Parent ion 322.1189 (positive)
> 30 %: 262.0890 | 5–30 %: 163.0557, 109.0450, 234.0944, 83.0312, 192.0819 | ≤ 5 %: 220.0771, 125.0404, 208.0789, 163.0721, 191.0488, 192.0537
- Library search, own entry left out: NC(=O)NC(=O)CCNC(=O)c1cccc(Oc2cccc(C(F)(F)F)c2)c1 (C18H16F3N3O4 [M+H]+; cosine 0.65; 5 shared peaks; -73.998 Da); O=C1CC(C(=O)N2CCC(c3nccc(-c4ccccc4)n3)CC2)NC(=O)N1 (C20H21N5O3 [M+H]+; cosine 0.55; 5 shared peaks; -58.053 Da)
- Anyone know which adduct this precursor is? [M+H]+
- Provide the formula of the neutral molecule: C15H16FN3O4
- Identify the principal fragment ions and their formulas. 262.0890 C14H13FNO3+; 163.0557 C10H8FO+; 109.0450 C7H6F+
- Present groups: amide, imide, urea, benzene ring, aryl fluoride
- Structure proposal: NC(=O)NC(=O)CCN1C(=O)CC(Cc2ccc(F)cc2)C1=O
- Record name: (3-{3-[(4-fluorophenyl)methyl]-2,5-dioxopyrrolidin-1-yl}propanoyl)urea
- Instrument: Bruker timsTOF Pro 2
- Which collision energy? 20/40/60 eV combined
